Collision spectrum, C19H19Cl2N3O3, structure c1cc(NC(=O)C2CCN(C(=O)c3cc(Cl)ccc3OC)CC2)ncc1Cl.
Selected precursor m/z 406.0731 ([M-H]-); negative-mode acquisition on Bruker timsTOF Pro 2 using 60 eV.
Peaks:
127.0070 / 1000 C5H4ClN2-
111.0010 / 172 C6H4Cl-
